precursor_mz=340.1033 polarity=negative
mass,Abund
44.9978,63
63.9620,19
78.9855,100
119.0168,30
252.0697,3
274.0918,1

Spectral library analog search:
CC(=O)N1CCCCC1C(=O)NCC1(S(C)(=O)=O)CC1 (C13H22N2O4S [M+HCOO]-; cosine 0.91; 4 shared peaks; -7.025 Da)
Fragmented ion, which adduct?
[M+HCOO]-
Which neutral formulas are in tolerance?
C12H19F2NO3S (-0.9 ppm), C9H17F4NO5 (+2.8 ppm), C10H14ClN9 (-3.3 ppm); 12 CHNOPSFCl formulas within 5 ppm
Which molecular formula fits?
C12H19F2NO3S
Fragment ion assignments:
119.0168 C4H7O2S-; 78.9855 CH3O2S-; 63.9620 O2S-
2D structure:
CS(=O)(=O)C1(CNC(=O)C2CCCC(F)(F)C2)CC1
MS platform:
Orbitrap ID-X
Collision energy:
NCE 60
